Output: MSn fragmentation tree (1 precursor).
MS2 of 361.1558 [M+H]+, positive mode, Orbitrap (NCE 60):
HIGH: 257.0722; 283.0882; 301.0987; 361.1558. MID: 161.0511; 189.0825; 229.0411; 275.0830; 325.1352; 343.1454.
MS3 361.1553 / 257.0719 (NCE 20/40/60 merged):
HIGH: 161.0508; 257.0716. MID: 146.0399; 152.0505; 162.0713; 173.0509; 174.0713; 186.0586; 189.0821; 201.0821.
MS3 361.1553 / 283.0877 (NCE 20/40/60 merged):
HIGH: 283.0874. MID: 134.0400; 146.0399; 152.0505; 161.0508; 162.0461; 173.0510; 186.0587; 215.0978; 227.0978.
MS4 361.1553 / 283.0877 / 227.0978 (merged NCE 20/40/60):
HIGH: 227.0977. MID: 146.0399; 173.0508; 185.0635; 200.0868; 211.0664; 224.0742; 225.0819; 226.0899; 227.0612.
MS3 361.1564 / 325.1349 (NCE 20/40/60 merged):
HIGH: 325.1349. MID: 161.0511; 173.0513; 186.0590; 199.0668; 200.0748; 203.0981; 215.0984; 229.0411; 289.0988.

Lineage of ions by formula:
C19H22FN2O4+, minus C5H12O2 gives C14H10FN2O2+
C19H22FN2O4+, minus C3H10O2 gives C16H12FN2O2+, minus C2O2 gives C14H12FN2+
C19H22FN2O4+, minus H4O2 gives C19H18FN2O2+
Question: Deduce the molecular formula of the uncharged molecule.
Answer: C19H21FN2O4
Question: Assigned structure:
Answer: CC1CCc2c(N3CCC(O)CC3)c(F)cc3c(=O)c(C(=O)O)cn1c23
Question: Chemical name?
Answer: nadifloxacin
